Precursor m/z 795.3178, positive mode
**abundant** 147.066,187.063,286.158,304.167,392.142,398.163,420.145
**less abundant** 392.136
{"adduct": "[2M+H]+", "formula": "C20H20FN5O3", "fragments": "398.163 C20H21FN5O3+", "instrument": "Bruker timsTOF Pro 2", "collision_energy": "60 eV", "ccs": "260.1"}
